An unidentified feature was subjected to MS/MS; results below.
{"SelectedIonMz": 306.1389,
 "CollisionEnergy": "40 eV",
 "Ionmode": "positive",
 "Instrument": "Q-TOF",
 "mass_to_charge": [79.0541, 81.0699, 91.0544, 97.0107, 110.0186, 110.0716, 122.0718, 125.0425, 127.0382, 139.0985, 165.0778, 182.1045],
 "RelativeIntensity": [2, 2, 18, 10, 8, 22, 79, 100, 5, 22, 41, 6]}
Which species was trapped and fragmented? [M+H]+. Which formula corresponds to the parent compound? C14H19N5OS. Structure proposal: CCc1ccc(CNC(=O)NCc2nnc3n2CCC3)s1. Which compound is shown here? 3-[(5-ethylthiophen-2-yl)methyl]-1-({5H,6H,7H-pyrrolo[2,1-c][1,2,4]triazol-3-yl}methyl)urea.
